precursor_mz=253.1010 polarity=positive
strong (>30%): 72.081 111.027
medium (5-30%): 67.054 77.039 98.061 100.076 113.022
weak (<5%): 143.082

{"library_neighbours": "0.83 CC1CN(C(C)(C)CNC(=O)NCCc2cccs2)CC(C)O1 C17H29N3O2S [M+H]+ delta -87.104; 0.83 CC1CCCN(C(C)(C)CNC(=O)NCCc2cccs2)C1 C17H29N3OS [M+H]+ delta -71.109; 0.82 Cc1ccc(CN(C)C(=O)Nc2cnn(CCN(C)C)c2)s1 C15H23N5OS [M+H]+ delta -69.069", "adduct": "[M+H-NH3]+", "formula": "C12H19N3O2S", "fragments": "111.027 C6H7S+, 100.076 C5H10NO+, 98.061 C5H8NO+, 72.081 C4H10N+, 67.054 C5H7+", "smiles": "C(=O)(NCCc1cccs1)NCC(C)(C)C(N)=O", "instrument": "Bruker timsTOF Pro 2", "collision_energy": "40 eV", "ccs": "152.1"}
